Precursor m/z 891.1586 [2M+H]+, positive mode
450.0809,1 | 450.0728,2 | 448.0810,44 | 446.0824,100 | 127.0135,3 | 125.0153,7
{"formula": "C22H20ClNO5S", "precursor_ion": "C44H41Cl2N2O10S2+", "name": "N-[(2-chlorophenyl)methyl]-N-(1,1-dioxo-1lambda6-thiolan-3-yl)-7-methyl-4-oxo-4H-chromene-2-carboxamide", "smiles": "Cc1ccc2c(=O)cc(C(=O)N(Cc3ccccc3Cl)C3CCS(=O)(=O)C3)oc2c1", "instrument": "Bruker timsTOF Pro 2", "collision_energy": "40 eV", "ccs": "279.6"}
